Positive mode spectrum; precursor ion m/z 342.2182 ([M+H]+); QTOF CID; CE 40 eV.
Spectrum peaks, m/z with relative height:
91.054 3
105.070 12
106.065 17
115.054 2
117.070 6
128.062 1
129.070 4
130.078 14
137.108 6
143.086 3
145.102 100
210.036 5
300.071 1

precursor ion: C20H28N3O2+
fragments: 145.102 C11H13+; 137.108 C8H13N2+; 130.078 C10H10+; 106.065 C7H8N+; 105.070 C8H9+
formula: C20H27N3O2
groups: amide; urea; benzene ring; piperidine
smiles: Cc1cc(C)cc(C2(C(=O)N3CCCC(N4CCNC4=O)C3)CC2)c1
